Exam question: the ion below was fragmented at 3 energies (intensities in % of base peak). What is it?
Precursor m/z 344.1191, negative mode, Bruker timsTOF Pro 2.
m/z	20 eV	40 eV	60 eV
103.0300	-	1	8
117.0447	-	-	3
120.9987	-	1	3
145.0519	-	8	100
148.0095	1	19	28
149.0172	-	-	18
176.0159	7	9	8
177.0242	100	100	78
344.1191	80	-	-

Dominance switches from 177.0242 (C7H5N4S-) to 145.0519 (C7H5N4-) across the collision energy range.
Which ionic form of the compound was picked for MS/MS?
[M-H]-
What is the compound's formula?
C16H19N5O2S
Proposed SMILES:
O=C1C(Sc2n[nH]c(-c3ccccn3)n2)CCN1C1CCOCC1
